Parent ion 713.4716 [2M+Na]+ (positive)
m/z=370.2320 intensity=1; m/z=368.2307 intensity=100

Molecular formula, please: C20H31N3O2
Annotated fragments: 368.2307 C20H31N3NaO2+
MS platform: Bruker timsTOF Pro 2
CE: 20 eV
Collision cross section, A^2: 278.7
